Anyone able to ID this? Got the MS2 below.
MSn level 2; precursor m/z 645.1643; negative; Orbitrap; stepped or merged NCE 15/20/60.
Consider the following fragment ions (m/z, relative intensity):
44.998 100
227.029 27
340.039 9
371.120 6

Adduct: [M+HCOO]-
Formula: C26H25F9N2O4
Smiles: FC(F)(F)c1cc(CN(C(=O)OC)C2CC(CC)N(C(=O)OCC)c3ccc(C(F)(F)F)cc32)cc(C(F)(F)F)c1
Name: Torcetrapib
